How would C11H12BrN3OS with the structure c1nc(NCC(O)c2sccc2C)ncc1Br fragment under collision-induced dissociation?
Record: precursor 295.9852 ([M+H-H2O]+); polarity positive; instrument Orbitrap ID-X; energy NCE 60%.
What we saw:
Large: 44.979 79.054 97.011 [C5H5S+] 123.026 [C7H7S+] 185.966 [C5H5BrN3+]. Medium: 95.049 106.065 107.048 [C5H5N3+] 111.026 [C6H7S+] 113.042 [C6H9S+] 158.955 [C4H4BrN2+] 173.966 [C4H5BrN3+] 247.982 261.998 279.954 [C10H7BrN3S+]. Small: 183.951 [C5H3BrN3+] 188.040 197.966 [C6H5BrN3+] 235.982.
